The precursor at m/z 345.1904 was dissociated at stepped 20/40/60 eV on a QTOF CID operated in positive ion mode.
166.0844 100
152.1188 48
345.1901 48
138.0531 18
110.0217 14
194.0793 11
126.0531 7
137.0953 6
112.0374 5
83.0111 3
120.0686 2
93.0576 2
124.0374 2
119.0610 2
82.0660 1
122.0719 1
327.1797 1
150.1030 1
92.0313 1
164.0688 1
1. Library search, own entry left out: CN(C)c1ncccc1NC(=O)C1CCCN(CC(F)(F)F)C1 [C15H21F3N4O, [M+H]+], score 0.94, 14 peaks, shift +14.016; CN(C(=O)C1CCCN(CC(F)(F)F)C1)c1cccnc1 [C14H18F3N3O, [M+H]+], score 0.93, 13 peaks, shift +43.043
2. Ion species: [M+H]+
3. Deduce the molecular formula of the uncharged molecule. C16H23F3N4O
4. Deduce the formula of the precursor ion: C16H24F3N4O+
5. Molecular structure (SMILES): CN(C)c1ncccc1N(C)C(=O)C1CCCN(CC(F)(F)F)C1
